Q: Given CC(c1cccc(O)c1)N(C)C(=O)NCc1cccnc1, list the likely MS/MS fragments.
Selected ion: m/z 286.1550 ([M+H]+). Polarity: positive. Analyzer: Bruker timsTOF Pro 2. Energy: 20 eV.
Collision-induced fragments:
TALL [>30%] | 286.156 [C16H20N3O2+]	135.056 [C7H7N2O+]
MEDIUM [5-30%] | 121.065 [C8H9O+]	152.108 [C9H14NO+]
SHORT [<5%] | 166.098 [C8H12N3O+]
